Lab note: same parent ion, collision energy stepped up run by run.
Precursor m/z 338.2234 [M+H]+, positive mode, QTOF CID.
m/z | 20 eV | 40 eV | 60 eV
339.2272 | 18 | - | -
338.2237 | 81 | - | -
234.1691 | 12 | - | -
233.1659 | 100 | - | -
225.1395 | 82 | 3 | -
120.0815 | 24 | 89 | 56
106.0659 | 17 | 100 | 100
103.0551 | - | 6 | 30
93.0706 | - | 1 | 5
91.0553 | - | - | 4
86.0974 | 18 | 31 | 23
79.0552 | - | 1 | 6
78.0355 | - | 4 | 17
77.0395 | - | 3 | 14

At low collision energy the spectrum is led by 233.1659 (C14H21N2O+); at high energy, 106.0659 (C7H8N+) takes over.
Note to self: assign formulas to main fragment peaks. 233.1659 C14H21N2O+; 225.1395 C15H17N2+; 120.0815 C8H10N+; 106.0659 C7H8N+; 103.0551 C8H7+; 86.0974 C5H12N+; 78.0355 C5H4N+; 77.0395 C6H5+. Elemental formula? C21H27N3O. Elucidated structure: CC(NC(Cc1ccccc1)C(=O)N1CCCCC1)c1cccnc1.
